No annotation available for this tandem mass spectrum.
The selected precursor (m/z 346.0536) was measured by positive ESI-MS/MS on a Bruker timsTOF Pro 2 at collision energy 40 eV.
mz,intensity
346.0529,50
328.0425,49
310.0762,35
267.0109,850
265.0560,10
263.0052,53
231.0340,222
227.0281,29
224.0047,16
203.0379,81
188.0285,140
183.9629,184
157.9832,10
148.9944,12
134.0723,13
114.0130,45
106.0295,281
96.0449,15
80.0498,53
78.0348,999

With [M+H]+ as the ion type, we get M = 346.0536 - 1.0073 = 345.0463.
Accurate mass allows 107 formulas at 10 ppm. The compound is C15H12ClN5OS (+3.5 ppm, 12 rings plus double bonds).
Major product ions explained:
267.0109 C10H8ClN4OS+, loss of C5H5N
231.0340 C10H7N4OS+, loss of C5H6ClN
183.9629 C7H3ClNOS+, loss of C8H10N4
106.0295 C6H4NO+, loss of C9H9ClN4S
78.0348 C5H4N+, loss of C10H9ClN4OS
Parts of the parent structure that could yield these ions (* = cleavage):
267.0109 *C(=O)Nc1ccc(Sc2nncn2C)c(Cl)c1
231.0340 *C(=O)Nc1ccc(Sc2nncn2C)c(*)c1
183.9629 *Sc1ccc(NC(*)=O)cc1Cl
106.0295 *C(=O)c1ccccn1
It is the C15H12ClN5OS compound drawn as c1(Sc2ccc(NC(=O)c3ccccn3)cc2Cl)nncn1C.
